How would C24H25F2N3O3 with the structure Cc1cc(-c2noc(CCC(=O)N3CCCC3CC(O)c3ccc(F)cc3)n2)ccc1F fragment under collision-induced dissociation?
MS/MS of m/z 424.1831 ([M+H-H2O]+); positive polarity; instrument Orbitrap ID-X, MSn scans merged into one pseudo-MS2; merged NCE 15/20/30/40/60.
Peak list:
205.0772 100 C11H10FN2O+
233.0721 87 C12H10FN2O2+
55.0178 34 C3H3O+
109.0447 31 C7H6F+
188.0506 27 C11H7FNO+
162.0350 23 C9H5FNO+
162.0713 19 C10H9FN+
147.0604 19 C10H8F+
151.0666 17 C8H8FN2+
134.0400 13
175.0918 12 C12H12F+
274.1240 9
83.0291 8
133.0447 8 C9H6F+
107.0291 8 C7H4F+
70.0650 8 C4H8N+
146.0525 8
160.0557 8 C10H7FN+
177.0823 4 C10H10FN2+
145.0647 4 C10H9O+
